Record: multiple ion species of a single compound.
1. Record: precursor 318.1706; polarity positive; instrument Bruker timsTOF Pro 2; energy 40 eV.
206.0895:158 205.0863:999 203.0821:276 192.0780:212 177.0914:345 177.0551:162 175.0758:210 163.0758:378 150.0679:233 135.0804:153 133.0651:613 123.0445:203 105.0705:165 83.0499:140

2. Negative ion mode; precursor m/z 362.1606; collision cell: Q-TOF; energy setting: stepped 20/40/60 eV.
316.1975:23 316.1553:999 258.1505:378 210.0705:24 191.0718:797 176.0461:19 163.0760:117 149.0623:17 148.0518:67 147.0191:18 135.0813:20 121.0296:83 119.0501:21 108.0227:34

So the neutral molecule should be 317.1633 from 318.1706 as [M+H]+; 317.1624 from 362.1606 as [M+HCOO]-.
FORMULA	C18H23NO4
FRAGMENTS	from the [M+HCOO]- precursor, 316.1553 C18H22NO4-; 258.1505 C16H20NO2-; 191.0718 C11H11O3-; 163.0760 C10H11O2-; 121.0296 C7H5O2-
SMILES	CC1(C)CC(=O)Oc2ccc(OCC(=O)NC3CCCC3)cc21
